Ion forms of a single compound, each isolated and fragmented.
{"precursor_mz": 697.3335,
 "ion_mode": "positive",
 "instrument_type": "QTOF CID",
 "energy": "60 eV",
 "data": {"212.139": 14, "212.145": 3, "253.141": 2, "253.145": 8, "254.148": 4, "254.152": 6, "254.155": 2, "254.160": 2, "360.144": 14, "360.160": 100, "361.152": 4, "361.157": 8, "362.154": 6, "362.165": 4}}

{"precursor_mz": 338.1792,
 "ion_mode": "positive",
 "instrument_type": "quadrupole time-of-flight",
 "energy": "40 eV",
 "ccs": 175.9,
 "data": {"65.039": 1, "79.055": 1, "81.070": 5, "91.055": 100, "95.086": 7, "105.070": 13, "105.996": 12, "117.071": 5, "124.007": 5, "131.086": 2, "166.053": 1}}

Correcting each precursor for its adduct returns 337.1721 from 697.3335 as [2M+Na]+; 337.1719 from 338.1792 as [M+H]+.
1. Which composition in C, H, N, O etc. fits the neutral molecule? C18H27NO3S
2. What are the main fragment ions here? from the [M+H]+ precursor, 124.007 C2H6NO3S+; 105.996 C2H4NO2S+; 105.070 C8H9+; 95.086 C7H11+; 91.055 C7H7+
3. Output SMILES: CC(C)S(=O)(=O)CC(=O)NC1CCCCC1Cc1ccccc1
